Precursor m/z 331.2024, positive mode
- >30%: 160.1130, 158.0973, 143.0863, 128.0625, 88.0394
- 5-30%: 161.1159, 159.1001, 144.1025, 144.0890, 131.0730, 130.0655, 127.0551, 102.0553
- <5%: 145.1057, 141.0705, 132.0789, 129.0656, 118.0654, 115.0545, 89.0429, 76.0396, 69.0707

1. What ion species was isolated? [M+H]+
2. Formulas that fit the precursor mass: C19H26N2O3 (+2.4 ppm), C17H31O4P (-2.6 ppm), C17H23FN6 (-5.1 ppm), C19H29ClF2 (+7.7 ppm), C16H27F5O (-9.3 ppm); 26 CHNOPSFCl formulas within 10 ppm
3. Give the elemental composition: C19H26N2O3
4. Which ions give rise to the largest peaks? 160.1130 C11H14N+, 158.0973 C11H12N+, 143.0863 C11H11+, 128.0625 C10H8+, 88.0394 C3H6NO2+
5. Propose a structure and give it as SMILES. C1c2ccccc2C2(CC2)CN1C(=O)C(CC(C)C)NC(=O)OC
6. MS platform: Bruker timsTOF Pro 2
7. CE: 40 eV
8. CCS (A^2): 179.2
